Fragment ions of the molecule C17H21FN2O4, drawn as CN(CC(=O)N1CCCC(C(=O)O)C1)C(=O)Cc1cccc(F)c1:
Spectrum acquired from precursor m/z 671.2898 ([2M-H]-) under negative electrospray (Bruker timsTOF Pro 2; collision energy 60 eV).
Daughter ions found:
Mass	rel. int.	label
199.1088	100	C9H15N2O3-
155.1192	22	C8H15N2O-
128.0718	20	C6H10NO2-
109.0460	3	C7H6F-
